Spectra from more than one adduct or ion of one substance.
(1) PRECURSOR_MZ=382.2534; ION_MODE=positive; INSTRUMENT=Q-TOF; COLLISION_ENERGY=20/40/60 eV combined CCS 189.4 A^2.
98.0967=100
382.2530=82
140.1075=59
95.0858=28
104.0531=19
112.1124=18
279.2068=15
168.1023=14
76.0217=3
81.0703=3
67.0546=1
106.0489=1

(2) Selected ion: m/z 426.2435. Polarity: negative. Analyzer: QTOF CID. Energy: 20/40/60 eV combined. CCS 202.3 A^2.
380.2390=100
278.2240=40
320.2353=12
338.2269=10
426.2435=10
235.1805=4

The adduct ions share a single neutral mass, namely 381.2461 from 382.2534 as [M+H]+; 381.2453 from 426.2435 as [M+HCOO]-.
Q: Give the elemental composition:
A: C20H35N3O2S
Q: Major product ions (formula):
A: from the [M+HCOO]- precursor, 380.2390 C20H34N3O2S-, 338.2269 C18H32N3OS-, 320.2353 C18H30N3O2-, 278.2240 C16H28N3O-, 235.1805 C14H23N2O-
Q: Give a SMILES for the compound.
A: CC(=O)NC1(C(=O)NCC2(N3CCSCC3)CCCCC2)CCCCC1
